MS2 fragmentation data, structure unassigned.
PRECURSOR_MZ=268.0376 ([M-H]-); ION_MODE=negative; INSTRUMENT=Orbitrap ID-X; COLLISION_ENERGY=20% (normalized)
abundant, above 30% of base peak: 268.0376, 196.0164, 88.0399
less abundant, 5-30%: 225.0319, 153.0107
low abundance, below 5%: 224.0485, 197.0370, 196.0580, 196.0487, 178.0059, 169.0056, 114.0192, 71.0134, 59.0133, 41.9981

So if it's [M-H]-, the molecule itself is 268.0376 + 1.0073 = 269.0449 Da.
Mass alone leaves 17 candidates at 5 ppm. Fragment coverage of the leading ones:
C10H8FN3O5 +0.3 ppm, 99%
C11H12NO5P -1.6 ppm, 99%
C12H12ClNO4 -2.3 ppm, 99%
The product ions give C12H12ClNO4 and C10H8FN3O5 the same support; formula: C12H12ClNO4 (-2.3 ppm, RDBE 7).
Fragment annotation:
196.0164 C9H7ClNO2-, loss of C3H4O2
153.0107 C8H6ClO-, loss of C4H5NO3
114.0192 C4H4NO3-, loss of C8H7ClO
88.0399 C3H6NO2-, loss of C9H5ClO2
41.9981 CNO-, loss of C11H11ClO3; cyanate
Give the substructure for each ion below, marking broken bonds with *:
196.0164 *NC(=O)C1Cc2cc(Cl)ccc2O1
153.0107 *C1Cc2cc(Cl)ccc2O1
114.0192 *C(=O)NCCC(=O)O
88.0399 *NCCC(=O)O
Compound: C(CNC(=O)C1Cc2cc(Cl)ccc2O1)C(=O)O; Formula: C12H12ClNO4
